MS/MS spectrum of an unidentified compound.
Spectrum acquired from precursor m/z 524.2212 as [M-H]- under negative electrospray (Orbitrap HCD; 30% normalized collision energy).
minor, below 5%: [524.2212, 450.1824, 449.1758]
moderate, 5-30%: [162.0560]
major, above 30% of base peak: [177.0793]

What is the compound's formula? C31H31N3O5
List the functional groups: amide, lactam, methoxy, aniline nitrogen, benzene ring, furan
What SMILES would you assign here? COc1ccc(C2Nc3ccccc3C(=O)N2Cc2ccco2)cc1COc1c(C)cc(NC(C)=O)cc1C
